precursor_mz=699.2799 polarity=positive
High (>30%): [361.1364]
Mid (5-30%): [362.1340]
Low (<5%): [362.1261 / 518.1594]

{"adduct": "[2M+Na]+", "formula": "C17H20F2N2O3", "precursor_ion": "C34H40F4N4NaO6+", "instrument": "Bruker timsTOF Pro 2", "collision_energy": "20 eV", "ccs": "245.4"}
